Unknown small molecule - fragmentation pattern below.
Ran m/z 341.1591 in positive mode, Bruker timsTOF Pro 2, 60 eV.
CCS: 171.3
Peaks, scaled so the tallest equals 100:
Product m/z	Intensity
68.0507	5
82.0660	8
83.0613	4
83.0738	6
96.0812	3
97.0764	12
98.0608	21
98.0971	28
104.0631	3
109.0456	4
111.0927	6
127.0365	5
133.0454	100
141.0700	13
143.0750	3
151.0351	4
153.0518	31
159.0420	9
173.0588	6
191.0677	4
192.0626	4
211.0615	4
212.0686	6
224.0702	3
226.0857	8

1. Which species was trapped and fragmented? [M+H]+
2. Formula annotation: C16H19F3N4O
3. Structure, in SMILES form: CCN(CCc1ccc(C(F)(F)F)cc1)C(=O)c1nnn(C)c1C
4. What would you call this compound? N-ethyl-1,5-dimethyl-N-{2-[4-(trifluoromethyl)phenyl]ethyl}-1H-1,2,3-triazole-4-carboxamide
